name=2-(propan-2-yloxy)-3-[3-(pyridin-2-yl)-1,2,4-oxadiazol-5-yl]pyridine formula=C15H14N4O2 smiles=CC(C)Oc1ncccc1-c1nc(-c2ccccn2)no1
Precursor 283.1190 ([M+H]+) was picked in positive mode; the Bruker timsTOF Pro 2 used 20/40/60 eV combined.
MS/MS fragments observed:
66.034 = 3
78.034 = 16
94.029 = 33
120.056 = 64
122.024 = 100
164.071 = 8
241.073 = 52
283.119 = 4
